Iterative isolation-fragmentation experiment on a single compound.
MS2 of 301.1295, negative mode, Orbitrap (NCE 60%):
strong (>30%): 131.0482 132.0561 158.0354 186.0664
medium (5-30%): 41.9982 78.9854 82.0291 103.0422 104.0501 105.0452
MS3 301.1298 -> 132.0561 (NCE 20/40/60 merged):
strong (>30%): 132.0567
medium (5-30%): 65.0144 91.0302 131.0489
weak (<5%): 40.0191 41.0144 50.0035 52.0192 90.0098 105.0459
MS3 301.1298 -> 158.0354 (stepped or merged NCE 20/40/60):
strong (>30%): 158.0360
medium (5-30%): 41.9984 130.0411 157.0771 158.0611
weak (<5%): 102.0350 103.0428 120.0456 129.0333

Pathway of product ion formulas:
C15H17N4O3- -(C8H11NO3)-> C7H6N3-
C15H17N4O3- -(C7H13NO2)-> C8H4N3O-
Q: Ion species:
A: [M-H]-
Q: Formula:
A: C15H18N4O3
Q: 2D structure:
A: COCCN1CC(C(=O)Nc2ccc3[nH]ncc3c2)CC1=O
